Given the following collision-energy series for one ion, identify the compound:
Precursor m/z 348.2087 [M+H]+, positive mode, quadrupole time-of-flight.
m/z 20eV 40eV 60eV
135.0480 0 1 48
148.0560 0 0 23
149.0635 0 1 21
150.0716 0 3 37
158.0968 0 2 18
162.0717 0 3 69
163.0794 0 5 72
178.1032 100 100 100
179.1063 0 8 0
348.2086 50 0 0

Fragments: 178.1032 C11H13FN+, 163.0794 C10H10FN+, 162.0717 C10H9FN+, 158.0968 C11H12N+, 150.0716 C9H9FN+, 149.0635 C9H8FN+, 148.0560 C9H7FN+, 135.0480 C8H6FN+
Formula: C19H26FN3O2
Smiles: N1(CC(=O)N2CCCC(NC(C)=O)C2)CCCc2c(C)ccc(F)c21
Name: N-{1-[2-(8-fluoro-5-methyl-1,2,3,4-tetrahydroquinolin-1-yl)acetyl]piperidin-3-yl}acetamide
